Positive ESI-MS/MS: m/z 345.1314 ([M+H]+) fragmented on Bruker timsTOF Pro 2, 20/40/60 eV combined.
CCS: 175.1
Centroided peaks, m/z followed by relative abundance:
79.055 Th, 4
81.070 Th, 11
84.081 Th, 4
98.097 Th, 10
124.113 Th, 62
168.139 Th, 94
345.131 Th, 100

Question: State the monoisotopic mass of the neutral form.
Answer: 344.1228
Question: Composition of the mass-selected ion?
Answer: C15H25N2O3S2+
Question: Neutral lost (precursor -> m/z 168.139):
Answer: C5H7NO2S2
Question: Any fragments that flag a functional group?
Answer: 84.081 = tetrahydropyridinium (piperidine type)
Question: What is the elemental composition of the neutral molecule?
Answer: C15H24N2O3S2
Question: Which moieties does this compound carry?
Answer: tertiary amine, sulfonamide, piperidine, thiophene
Question: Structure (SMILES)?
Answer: CN(C1CCN(C2CCOCC2)CC1)S(=O)(=O)c1cccs1
